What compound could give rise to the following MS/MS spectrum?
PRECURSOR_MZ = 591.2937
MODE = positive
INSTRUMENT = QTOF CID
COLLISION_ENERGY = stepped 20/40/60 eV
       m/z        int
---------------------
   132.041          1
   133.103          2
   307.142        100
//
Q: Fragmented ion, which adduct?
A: [2M+Na]+
Q: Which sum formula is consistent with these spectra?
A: C17H20N2O2
Q: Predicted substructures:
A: amide, benzene ring
Q: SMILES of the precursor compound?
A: c1c(C(=O)NC(C)c2cccc(C)c2C)noc1C1CC1
